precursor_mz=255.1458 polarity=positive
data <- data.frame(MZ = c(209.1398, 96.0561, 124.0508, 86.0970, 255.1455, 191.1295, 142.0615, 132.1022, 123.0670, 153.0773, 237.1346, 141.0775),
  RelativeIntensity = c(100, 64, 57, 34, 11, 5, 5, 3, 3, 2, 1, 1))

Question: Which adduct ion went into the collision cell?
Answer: [M+H]+
Question: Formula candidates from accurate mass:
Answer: C8H19FN4O4 (-2.0 ppm), C11H18N4O3 (+2.5 ppm), C6H19ClN8O (+5.9 ppm), C9H15FN8 (-7.3 ppm), C11H18F4N2 (-8.2 ppm); 10 CHNOPSFCl formulas within 10 ppm
Question: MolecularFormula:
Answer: C11H18N4O3
Question: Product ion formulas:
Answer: 209.1398 C10H17N4O+, 191.1295 C10H15N4+, 124.0508 C5H6N3O+, 96.0561 C4H6N3+, 86.0970 C5H12N+
Question: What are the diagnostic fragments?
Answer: 86.0970 = leucine/isoleucine immonium
Question: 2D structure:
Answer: C(=O)(Cc1nc(C)n[nH]1)NC(CC(C)C)C(=O)O
Question: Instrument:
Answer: Bruker timsTOF Pro 2
Question: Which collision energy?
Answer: 20/40/60 eV combined
Question: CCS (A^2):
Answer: 165.3
